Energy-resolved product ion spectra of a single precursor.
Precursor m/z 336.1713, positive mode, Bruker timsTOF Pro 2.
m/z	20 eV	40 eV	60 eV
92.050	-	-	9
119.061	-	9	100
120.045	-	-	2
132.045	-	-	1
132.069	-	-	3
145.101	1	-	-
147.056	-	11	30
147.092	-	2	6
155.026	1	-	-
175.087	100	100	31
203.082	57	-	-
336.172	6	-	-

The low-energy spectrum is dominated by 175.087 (C10H11N2O+), the high-energy spectrum by 119.061 (C7H7N2+).
Adduct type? [M+H]+. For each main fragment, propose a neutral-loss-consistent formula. 203.082 C11H11N2O2+, 175.087 C10H11N2O+, 147.056 C8H7N2O+, 119.061 C7H7N2+. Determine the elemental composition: C20H21N3O2. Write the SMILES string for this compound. C1CCc2ccc(NC(=O)Cn3c(=O)n(CC)c4ccccc43)cc21. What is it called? N-(2,3-dihydro-1H-inden-5-yl)-2-(3-ethyl-2-oxo-2,3-dihydro-1H-1,3-benzodiazol-1-yl)acetamide.
